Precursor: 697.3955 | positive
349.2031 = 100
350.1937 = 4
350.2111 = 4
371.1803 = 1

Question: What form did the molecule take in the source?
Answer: [2M+H]+
Question: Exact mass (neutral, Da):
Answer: 348.1950
Question: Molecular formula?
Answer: C21H24N4O
Question: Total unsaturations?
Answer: 12
Question: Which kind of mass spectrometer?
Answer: Bruker timsTOF Pro 2
Question: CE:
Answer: 20 eV
